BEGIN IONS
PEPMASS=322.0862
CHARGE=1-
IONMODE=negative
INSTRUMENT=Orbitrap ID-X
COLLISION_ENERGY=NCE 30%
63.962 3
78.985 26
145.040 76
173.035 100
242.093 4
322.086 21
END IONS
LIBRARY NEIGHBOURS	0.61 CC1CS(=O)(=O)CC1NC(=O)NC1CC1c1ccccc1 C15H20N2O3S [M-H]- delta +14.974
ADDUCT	[M-H]-
NEUTRAL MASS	323.0940
FORMULA	C14H17N3O4S
SMILES	O=S(C)(=O)C1CCN(C(=O)Cn2c(=O)[nH]c3ccccc32)C1
